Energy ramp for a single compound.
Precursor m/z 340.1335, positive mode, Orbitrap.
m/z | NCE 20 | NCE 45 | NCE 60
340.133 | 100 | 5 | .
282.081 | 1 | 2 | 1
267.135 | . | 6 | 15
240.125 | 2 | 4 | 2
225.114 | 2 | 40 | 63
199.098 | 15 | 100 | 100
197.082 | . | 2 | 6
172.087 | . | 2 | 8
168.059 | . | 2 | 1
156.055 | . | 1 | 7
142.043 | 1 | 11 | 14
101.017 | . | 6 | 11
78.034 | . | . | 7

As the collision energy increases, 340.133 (C16H18N7S+) gives way to 199.098 (C11H11N4+) as the dominant ion.
1. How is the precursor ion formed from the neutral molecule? [M+H]+
2. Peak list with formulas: 225.114 C13H13N4+; 199.098 C11H11N4+; 142.043 C5H8N3S+; 101.017 C3H5N2S+
3. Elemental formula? C16H17N7S
4. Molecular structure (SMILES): Cc1nsc(N2CCN(c3ccc(-c4cccnc4)nn3)CC2)n1
